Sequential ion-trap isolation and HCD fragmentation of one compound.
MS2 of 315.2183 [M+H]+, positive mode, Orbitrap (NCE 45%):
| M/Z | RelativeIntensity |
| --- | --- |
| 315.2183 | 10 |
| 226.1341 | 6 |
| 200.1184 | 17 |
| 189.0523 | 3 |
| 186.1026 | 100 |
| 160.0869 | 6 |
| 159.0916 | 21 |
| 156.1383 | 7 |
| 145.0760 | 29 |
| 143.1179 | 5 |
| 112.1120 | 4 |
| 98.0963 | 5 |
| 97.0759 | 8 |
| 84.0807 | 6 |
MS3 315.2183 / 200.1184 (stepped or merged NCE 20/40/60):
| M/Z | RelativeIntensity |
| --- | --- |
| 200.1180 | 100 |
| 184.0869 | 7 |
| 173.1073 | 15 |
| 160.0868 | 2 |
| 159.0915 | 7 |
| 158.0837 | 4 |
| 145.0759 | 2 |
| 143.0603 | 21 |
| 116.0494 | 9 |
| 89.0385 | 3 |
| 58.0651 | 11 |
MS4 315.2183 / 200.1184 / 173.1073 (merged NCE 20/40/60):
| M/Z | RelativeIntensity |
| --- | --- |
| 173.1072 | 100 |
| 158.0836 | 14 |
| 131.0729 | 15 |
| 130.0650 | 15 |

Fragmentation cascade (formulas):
C18H27N4O+, minus C6H13NO gives C12H14N3+, minus CHN gives C11H13N2+
Formula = C18H26N4O
Smiles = Cc1ccc2ncnc(N3CCN(CC(C)(C)O)CC3C)c2c1
